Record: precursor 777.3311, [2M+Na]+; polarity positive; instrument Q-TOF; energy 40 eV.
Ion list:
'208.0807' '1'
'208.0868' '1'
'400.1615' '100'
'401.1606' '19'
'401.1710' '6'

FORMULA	C20H22F3N3O
